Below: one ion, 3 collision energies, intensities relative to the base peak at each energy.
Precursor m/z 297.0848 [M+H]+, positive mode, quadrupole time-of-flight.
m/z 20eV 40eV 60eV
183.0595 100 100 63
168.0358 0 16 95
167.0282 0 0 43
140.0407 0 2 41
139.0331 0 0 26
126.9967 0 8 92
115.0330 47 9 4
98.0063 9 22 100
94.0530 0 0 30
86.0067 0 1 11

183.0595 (C8H11N2OS+) dominates at low energy and 98.0063 (C4H4NS+) at high energy.
FRAGMENTS: 183.0595 C8H11N2OS+, 168.0358 C7H8N2OS+, 167.0282 C7H7N2OS+, 140.0407 C6H8N2S+, 139.0331 C6H7N2S+, 126.9967 C4H3N2OS+, 115.0330 C4H7N2S+, 98.0063 C4H4NS+
FORMULA: C12H16N4OS2
SMILES: CC(C)(C)c1cnc(NC(=O)NCc2nccs2)s1
